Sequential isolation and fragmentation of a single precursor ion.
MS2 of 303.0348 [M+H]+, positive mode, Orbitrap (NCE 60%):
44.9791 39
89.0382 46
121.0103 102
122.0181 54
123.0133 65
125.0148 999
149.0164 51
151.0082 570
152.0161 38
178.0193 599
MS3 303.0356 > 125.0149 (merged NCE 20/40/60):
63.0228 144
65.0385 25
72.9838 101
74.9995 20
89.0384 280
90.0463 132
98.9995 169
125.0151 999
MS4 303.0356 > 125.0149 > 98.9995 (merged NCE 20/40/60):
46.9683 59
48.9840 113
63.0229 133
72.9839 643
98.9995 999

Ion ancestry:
C15H12ClN2OS+ -(C8H6N2OS)-> C7H6Cl+ -(C2H2)-> C5H4Cl+
Q: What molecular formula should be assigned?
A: C15H11ClN2OS
Q: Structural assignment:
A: Clc1cccc(CSc2ccc(-c3ccco3)nn2)c1
